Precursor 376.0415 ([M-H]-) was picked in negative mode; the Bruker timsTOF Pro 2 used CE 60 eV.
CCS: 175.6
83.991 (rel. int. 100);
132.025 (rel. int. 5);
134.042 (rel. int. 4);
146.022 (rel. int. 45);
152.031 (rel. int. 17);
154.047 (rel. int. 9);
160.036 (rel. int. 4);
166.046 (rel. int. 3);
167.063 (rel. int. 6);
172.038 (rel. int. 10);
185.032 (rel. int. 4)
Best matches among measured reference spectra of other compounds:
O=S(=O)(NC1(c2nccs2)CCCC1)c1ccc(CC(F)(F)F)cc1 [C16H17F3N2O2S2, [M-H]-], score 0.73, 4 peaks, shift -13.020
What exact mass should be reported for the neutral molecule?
377.0480
Possible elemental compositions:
C14H6F3N7O3 (+0.9 ppm), C14H14F3N3O2S2 (+2.2 ppm), C12H11F3N5O4P (-3.4 ppm), C18H13ClFNO5 (+5.7 ppm), C11H21ClNO7PS (+6.1 ppm); 161 CHNOPSFCl formulas within 10 ppm
Molecular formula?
C14H14F3N3O2S2
PRECURSOR_FORMULA:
C14H13F3N3O2S2-
Sum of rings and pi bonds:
8
Any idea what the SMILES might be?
O=S(=O)(NC1(c2nccs2)CCCC1)c1ccc(C(F)(F)F)nc1
Putative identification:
N-[1-(1,3-thiazol-2-yl)cyclopentyl]-6-(trifluoromethyl)pyridine-3-sulfonamide
